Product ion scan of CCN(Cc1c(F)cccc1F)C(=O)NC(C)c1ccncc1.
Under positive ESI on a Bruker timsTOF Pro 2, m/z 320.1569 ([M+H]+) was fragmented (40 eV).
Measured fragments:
79.042 5 "C5H5N+"
106.053 7 "C6H6N2+"
106.065 4 "C7H8N+"
107.073 5 "C7H9N+"
121.076 8 "C7H9N2+"
127.036 48 "C7H5F2+"
134.048 22 "C7H6N2O+"
149.072 100 "C8H9N2O+"
CCS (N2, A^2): 176.1
